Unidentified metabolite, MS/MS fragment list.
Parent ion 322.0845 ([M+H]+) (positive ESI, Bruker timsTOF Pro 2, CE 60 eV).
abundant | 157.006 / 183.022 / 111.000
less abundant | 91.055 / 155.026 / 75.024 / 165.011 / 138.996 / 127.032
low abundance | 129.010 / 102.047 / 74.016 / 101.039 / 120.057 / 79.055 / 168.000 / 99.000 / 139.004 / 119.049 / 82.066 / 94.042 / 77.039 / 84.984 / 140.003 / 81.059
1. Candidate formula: C16H16ClNO4
2. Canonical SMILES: C1CCC12CC(=O)N(Cc1cc3c(cc1Cl)OCCO3)C2=O
